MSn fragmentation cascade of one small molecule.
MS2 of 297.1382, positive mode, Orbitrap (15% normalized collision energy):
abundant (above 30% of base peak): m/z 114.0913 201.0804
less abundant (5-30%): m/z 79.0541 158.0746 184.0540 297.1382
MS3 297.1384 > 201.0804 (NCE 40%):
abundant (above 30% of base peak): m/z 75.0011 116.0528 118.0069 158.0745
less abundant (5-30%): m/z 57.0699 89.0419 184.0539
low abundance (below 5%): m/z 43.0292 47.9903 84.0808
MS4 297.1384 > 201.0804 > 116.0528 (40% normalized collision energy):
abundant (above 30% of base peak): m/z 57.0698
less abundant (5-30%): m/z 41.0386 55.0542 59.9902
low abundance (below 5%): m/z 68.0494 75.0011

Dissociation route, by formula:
C13H21N4O2S+ -(C6H8O)-> C7H13N4OS+
ADDUCT	[M+H]+
FORMULA	C13H20N4O2S
SMILES	CC(C)(C)c1nsc(NC(=O)NC2C=CC(CO)C2)n1
NAME	3-(3-tert-butyl-1,2,4-thiadiazol-5-yl)-1-[(1S,4R)-4-(hydroxymethyl)cyclopent-2-en-1-yl]urea
